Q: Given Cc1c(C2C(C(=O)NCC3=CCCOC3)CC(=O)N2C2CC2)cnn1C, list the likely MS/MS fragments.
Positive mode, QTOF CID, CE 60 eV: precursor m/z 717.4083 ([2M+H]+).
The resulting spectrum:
125.081 (153), 135.091 (341, C8H11N2+), 163.089 (162), 218.129 (134, C12H16N3O+), 246.123 (999, C13H16N3O2+)
